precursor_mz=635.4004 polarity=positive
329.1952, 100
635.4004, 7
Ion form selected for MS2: [2M+Na]+. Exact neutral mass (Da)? 306.2056. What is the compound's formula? C16H26N4O2. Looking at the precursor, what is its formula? C32H52N8NaO4+. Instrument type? Bruker timsTOF Pro 2. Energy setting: 20 eV. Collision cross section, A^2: 260.5.
